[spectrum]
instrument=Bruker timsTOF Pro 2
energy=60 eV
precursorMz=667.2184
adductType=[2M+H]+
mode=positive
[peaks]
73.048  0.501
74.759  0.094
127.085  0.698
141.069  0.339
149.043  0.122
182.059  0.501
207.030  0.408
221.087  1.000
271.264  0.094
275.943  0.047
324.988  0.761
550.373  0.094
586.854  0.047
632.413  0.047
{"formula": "C12H14F3N5O3", "smiles": "CC(C)c1cc(NC(=O)NC(C)c2nc(C(F)(F)F)no2)no1", "name": "3-[5-(propan-2-yl)-1,2-oxazol-3-yl]-1-{1-[3-(trifluoromethyl)-1,2,4-oxadiazol-5-yl]ethyl}urea"}
